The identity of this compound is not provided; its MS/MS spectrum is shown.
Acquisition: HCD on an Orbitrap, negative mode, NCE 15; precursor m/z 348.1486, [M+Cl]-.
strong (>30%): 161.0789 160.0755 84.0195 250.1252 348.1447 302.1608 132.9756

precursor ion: C18H23ClN3O2-
formula: C18H23N3O2
groups: amide; tertiary amine; benzene ring; pyridine
smiles: c1c(C)cccc1CNC(=O)c1ccc(=O)n(CCN(C)C)c1
name: 1-[2-(DIMETHYLAMINO)ETHYL]-N-[(3-METHYLPHENYL)METHYL]-6-OXO-1,6-DIHYDROPYRIDINE-3-CARBOXAMIDE
